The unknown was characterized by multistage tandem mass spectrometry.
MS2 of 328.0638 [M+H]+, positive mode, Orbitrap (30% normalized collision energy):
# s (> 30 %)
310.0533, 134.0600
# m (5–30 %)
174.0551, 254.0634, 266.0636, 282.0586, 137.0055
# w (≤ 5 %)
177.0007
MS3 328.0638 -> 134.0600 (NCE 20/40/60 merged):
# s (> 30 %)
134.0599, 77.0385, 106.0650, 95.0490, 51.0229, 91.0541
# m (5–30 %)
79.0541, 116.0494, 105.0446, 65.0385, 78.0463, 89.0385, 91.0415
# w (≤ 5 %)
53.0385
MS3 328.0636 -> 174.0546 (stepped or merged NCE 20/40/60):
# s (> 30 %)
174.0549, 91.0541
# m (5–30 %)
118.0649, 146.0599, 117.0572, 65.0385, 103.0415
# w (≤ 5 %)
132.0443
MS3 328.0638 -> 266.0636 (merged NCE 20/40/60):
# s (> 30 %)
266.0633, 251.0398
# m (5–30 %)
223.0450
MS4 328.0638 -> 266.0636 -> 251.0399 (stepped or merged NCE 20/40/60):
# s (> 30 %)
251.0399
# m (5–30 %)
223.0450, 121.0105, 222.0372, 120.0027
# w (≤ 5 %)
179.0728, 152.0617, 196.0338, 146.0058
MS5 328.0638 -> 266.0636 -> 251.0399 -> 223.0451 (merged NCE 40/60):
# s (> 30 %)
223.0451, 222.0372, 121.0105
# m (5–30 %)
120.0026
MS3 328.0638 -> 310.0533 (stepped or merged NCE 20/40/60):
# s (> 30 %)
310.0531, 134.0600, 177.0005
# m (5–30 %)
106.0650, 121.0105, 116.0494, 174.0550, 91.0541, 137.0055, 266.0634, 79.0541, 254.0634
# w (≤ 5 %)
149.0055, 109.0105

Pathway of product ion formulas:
C17H14NO4S+ -(C9H6O3S)-> C8H8NO+
C17H14NO4S+ -(C7H6O2S)-> C10H8NO2+
C17H14NO4S+ -(CH2O3)-> C16H12NOS+ -(CH3)-> C15H9NOS+ -(CO)-> C14H9NS+
C17H14NO4S+ -(H2O)-> C17H12NO3S+
Question: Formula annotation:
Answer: C17H13NO4S
Question: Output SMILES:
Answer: Cn1c(=O)c(Sc2ccccc2C(=O)O)c(O)c2ccccc21
